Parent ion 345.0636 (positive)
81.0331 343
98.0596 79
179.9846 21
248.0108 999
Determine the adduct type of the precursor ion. [M+H]+
Formula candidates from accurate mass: C17H13ClN2O4 (-0.2 ppm), C12H16ClF3N2O2S (-2.9 ppm), C13H14F2N4OS2 (-4.0 ppm), C18H9ClN6 (-4.1 ppm); 59 CHNOPSFCl formulas within 5 ppm
Candidate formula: C17H13ClN2O4
Proper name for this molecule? N-(4-chloro-2-{[(2-furylmethyl)amino]carbonyl}phenyl)-2-furamide
Structure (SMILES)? O=C(Nc1ccc(Cl)cc1C(=O)NCc1ccco1)c1ccco1
MS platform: Orbitrap ID-X
Which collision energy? NCE 20
